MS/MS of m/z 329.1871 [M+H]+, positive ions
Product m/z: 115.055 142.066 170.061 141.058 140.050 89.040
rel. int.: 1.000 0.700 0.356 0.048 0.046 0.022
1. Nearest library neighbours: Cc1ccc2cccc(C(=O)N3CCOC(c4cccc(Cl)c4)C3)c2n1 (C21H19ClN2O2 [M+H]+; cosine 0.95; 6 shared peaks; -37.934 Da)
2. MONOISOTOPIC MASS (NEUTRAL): 328.1787
3. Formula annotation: C19H24N2O3
4. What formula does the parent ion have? C19H25N2O3+
5. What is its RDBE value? 9
6. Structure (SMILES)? COCC1CN(C(=O)c2cccc3ccc(C)nc23)CC(C)(C)O1
7. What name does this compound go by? 8-[6-(methoxymethyl)-2,2-dimethylmorpholine-4-carbonyl]-2-methylquinoline
8. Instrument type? Bruker timsTOF Pro 2
9. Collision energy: 60 eV
